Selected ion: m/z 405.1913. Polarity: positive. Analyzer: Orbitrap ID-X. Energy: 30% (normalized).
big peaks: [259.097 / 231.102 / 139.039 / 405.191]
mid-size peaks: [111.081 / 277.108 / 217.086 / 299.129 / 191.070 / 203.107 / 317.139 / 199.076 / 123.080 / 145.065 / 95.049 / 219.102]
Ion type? [M+H]+. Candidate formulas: C13H22F2N10O3 (-1.0 ppm), C22H28O7 (+1.3 ppm), C23H27ClF2N2 (+2.3 ppm); 59 CHNOPSFCl formulas within 5 ppm. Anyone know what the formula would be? C22H28O7. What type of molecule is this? Furofurans. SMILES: COc1cc(=O)oc(C=CC=CC=CC2OC3OC(C)C(C)(O)C3(C)C2O)c1C. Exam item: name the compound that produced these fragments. Asteltoxin C. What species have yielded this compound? Pochonia bulbillosa.
